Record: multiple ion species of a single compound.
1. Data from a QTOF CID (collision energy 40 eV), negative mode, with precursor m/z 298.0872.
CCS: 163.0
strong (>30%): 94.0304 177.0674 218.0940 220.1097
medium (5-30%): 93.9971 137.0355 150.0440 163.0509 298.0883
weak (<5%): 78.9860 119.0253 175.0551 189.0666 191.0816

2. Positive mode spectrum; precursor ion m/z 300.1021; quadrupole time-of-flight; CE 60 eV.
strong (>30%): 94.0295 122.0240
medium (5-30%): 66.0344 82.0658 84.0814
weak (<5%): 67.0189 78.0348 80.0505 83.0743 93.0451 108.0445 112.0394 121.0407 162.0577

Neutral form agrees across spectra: 299.0945 from 298.0872 as [M-H]-; 299.0948 from 300.1021 as [M+H]+.
Q: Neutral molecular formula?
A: C12H17N3O4S
Q: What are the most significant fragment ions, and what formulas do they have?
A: from the [M-H]- precursor, 220.1097 C11H14N3O2-, 218.0940 C11H12N3O2-, 177.0674 C9H9N2O2-, 163.0509 C8H7N2O2-, 94.0304 C5H4NO-
Q: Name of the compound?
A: 2-hydroxy-N-[(1-methanesulfonylpyrrolidin-3-yl)methyl]pyridine-3-carboxamide
Q: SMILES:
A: c1(O)ncccc1C(=O)NCC1CCN(S(C)(=O)=O)C1
